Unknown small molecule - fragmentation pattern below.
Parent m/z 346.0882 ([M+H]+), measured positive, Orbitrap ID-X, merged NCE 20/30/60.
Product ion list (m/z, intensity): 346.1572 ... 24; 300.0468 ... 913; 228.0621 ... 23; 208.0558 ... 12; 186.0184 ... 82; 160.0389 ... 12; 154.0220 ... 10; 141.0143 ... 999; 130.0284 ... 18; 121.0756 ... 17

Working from [M+H]+: M = 346.0882 - 1.0073 = 345.0809 Da.
Formula: C18H13F2NO4, -1.0 ppm, RDBE 12 (one of 45 candidates at 5 ppm).
The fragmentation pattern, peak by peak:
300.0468 C16H8F2NO3+, loss of ethanol (C2H6O)
186.0184 C10H4NO3+, loss of C8H10F2O
141.0143 C7H3F2O+, loss of C11H11NO3
Which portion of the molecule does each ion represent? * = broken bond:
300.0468 *C(=O)c1oc2ccccc2c1NC(=O)c1c(F)cccc1F
186.0184 *C(=O)Nc1c(C(*)=O)oc2ccccc12
141.0143 *C(=O)c1c(F)cccc1F
Annotation: CCOC(=O)c1oc2ccccc2c1NC(=O)c1c(F)cccc1F, C18H13F2NO4
